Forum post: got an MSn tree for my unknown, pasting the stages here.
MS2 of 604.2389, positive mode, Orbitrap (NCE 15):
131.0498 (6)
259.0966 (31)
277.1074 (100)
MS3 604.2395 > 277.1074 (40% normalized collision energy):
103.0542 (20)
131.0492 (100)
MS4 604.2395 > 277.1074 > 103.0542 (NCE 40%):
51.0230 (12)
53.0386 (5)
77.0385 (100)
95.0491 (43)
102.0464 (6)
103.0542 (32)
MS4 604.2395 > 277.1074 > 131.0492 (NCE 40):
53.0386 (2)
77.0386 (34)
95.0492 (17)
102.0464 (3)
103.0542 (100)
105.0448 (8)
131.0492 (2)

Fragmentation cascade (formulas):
C30H38NO12+ -(C15H21NO7)-> C15H17O5+ -(C7H10O5)-> C8H7+
C30H38NO12+ -(C15H21NO7)-> C15H17O5+ -(C6H10O4)-> C9H7O+
Adduct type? [M+NH4]+. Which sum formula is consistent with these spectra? C30H34O12. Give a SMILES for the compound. CC1OC(OCC2OC(OC(=O)C=Cc3ccccc3)C(O)C(O)C2O)C(OC(=O)C=Cc2ccccc2)C(O)C1O.
